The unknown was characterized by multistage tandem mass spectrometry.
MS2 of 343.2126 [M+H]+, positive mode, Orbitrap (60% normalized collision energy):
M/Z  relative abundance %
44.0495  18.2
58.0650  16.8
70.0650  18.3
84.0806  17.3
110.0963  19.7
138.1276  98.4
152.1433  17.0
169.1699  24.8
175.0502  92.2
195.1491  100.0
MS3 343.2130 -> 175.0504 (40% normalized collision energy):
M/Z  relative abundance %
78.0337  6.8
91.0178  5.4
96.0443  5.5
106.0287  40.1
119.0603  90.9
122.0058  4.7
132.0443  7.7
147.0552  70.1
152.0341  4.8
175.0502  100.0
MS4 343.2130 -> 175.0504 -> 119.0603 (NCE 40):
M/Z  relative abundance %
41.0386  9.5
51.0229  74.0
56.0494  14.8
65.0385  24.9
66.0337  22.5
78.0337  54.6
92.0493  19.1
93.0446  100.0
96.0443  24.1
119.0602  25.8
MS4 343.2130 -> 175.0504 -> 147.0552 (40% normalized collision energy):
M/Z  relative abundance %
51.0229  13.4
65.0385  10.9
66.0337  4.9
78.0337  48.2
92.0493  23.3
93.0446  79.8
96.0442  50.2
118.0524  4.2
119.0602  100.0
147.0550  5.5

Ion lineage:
C19H27N4O2+ -(C10H20N2)-> C9H7N2O2+ -(C2O2)-> C7H7N2+
C19H27N4O2+ -(C10H20N2)-> C9H7N2O2+ -(CO)-> C8H7N2O+
Formula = C19H26N4O2
Smiles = c12cccc(NC(=O)N3CCCC4(CCN(C)CC4)C3)c1nc(C)o2
